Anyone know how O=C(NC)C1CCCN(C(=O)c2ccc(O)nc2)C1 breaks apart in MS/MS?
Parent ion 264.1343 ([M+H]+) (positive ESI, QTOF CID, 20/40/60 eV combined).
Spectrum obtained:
84.081 (13, C5H10N+), 94.029 (20, C5H4NO+), 112.076 (9, C6H10NO+), 114.092 (5, C6H12NO+), 122.024 (100, C6H4NO2+), 125.108 (9, C7H13N2+), 143.118 (50, C7H15N2O+), 169.097 (4, C8H13N2O2+), 205.098 (3, C11H13N2O2+), 233.093 (33, C12H13N2O3+), 264.135 (27, C13H18N3O3+)
CCS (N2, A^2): 157.8
